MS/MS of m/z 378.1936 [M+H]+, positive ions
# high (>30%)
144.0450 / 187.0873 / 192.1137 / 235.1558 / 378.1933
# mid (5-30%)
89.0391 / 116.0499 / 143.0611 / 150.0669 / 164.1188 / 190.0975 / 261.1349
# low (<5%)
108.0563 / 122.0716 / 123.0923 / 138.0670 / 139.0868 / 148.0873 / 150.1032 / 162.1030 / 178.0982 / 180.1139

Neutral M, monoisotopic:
377.1852
Which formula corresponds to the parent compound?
C21H23N5O2
Which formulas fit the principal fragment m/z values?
261.1349 C13H17N4O2+, 235.1558 C12H19N4O+, 192.1137 C10H14N3O+, 187.0873 C11H11N2O+, 164.1188 C9H14N3+, 150.0669 C7H8N3O+, 144.0450 C9H6NO+, 116.0499 C8H6N+
What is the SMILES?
N1(c2nccc(C3CN(C(=O)c4cc5ccccc5[nH]4)CCO3)n2)CCCC1
Instrument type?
Bruker timsTOF Pro 2
Which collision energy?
20/40/60 eV combined
Collision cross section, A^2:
189.6
